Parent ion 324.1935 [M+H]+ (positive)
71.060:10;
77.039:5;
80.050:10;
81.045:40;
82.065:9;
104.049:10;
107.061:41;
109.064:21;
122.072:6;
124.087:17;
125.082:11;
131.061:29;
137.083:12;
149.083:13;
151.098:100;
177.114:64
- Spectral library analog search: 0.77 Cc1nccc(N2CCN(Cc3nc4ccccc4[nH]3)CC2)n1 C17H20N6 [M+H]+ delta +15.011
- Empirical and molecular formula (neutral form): C17H21N7
- Annotated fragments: 177.114 C9H13N4+; 151.098 C7H11N4+; 149.083 C7H9N4+; 137.083 C6H9N4+; 131.061 C8H7N2+; 125.082 C5H9N4+; 109.064 C5H7N3+; 81.045 C4H5N2+
- Which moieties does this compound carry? tertiary amine, benzene ring, piperazine, imidazole, pyrimidine
- Please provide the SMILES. CNc1cc(N2CCN(Cc3nc4ccccc4[nH]3)CC2)ncn1
- Instrument: Bruker timsTOF Pro 2
- Energy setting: 60 eV
- Collision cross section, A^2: 176.4
